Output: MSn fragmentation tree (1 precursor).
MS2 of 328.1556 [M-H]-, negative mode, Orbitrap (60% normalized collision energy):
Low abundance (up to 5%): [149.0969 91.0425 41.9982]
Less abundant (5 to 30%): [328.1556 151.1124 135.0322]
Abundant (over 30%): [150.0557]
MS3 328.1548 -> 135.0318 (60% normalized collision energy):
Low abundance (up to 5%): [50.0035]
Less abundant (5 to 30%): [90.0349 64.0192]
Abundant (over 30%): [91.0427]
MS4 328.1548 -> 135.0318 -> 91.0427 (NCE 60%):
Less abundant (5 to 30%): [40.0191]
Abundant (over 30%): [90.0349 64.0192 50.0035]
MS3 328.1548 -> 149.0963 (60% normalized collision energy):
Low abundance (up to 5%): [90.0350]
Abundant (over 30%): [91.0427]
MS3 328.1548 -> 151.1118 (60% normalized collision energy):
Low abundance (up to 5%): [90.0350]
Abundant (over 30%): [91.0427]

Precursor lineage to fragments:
C19H22NO4- -(C12H17O2)-> C7H5NO2- -(CO2)-> C6H5N-
C19H22NO4- -(C9H9NO3)-> C10H13O-
C19H22NO4- -(C9H7NO3)-> C10H15O-
Formula	C19H23NO4
Class	Benzenoids / Benzene and substituted derivatives
Smiles	O=C1CC2(C(=O)Nc3ccc(C(=O)OC)cc3)CCC1(C)C2(C)C
Name	methyl 4-{[(4,7,7-trimethyl-3-oxobicyclo[2.2.1]hept-1-yl)carbonyl]amino}benzoate
